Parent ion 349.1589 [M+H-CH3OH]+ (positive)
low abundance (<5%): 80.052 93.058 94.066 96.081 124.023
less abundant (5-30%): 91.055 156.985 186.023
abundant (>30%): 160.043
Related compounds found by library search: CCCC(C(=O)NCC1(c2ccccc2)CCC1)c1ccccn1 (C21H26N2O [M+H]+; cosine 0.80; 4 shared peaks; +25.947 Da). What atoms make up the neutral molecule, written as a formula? C19H28N2O4S. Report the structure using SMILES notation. CCC(CCc1ccccc1)NC(=O)N1CC2C(OC)CS(=O)(=O)C2C1. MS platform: Bruker timsTOF Pro 2. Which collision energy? 40 eV. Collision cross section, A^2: 176.1.
